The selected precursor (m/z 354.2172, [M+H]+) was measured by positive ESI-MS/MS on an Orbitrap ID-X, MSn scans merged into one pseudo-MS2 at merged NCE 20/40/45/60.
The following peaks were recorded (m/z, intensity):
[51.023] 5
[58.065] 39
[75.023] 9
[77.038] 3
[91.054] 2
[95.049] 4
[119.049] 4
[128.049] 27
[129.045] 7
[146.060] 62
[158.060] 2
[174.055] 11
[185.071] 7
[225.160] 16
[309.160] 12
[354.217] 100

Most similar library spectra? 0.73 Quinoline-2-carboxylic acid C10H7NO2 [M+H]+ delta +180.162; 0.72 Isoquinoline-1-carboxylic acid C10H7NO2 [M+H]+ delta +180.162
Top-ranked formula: C21H27N3O2
Structure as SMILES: CN(C)CC1CN(C(=O)c2ccc3ccccc3n2)CC12CCOCC2
